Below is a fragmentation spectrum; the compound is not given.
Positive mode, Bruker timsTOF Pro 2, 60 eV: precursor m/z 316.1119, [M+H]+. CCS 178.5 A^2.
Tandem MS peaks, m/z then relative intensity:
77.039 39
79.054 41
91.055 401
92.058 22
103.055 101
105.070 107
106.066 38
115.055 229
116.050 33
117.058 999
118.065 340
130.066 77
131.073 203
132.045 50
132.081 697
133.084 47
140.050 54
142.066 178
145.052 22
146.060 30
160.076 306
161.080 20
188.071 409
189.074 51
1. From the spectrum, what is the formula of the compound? C16H17N3O2S
2. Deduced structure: c1cc2c(cc1C(=O)N(C)Cc1nccs1)CCC(=O)N2C
3. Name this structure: N,1-dimethyl-2-oxo-N-[(1,3-thiazol-2-yl)methyl]-1,2,3,4-tetrahydroquinoline-6-carboxamide
